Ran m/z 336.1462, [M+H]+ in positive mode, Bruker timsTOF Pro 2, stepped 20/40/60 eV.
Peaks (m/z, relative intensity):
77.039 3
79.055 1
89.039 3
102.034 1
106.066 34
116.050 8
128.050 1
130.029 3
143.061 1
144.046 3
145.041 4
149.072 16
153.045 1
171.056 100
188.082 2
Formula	C18H17N5O2
Smiles	NC(=O)Nc1ccc(CNC(=O)c2ccccc2-n2cccn2)cc1
Name	N-{[4-(carbamoylamino)phenyl]methyl}-2-(1H-pyrazol-1-yl)benzamide
